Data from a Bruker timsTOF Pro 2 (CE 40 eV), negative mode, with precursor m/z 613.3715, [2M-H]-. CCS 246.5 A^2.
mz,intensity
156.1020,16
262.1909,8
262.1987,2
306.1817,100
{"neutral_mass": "307.1896", "formula": "C16H25N3O3", "smiles": "Cc1nn(C)cc1CCC(=O)NC1(C(=O)O)CCC(C)CC1"}
